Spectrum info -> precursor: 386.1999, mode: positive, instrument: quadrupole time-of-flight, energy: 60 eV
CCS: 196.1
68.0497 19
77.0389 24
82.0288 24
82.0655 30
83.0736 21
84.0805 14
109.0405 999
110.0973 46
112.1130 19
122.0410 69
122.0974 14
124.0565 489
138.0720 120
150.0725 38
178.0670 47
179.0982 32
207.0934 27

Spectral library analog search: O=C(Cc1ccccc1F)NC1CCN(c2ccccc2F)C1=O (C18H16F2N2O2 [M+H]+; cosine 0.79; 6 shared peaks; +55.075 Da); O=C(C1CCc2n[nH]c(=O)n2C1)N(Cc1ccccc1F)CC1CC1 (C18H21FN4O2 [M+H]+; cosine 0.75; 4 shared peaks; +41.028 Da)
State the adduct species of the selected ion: [M+H]+
Monoisotopic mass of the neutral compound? 385.1914
What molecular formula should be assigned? C20H24FN5O2
For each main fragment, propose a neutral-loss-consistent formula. 138.0720 C8H9FN+; 124.0565 C7H7FN+; 122.0410 C7H5FN+
Which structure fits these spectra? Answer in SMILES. Cn1cc(C(=O)NC2CCN(C3CCN(c4ccccc4F)C3=O)CC2)cn1
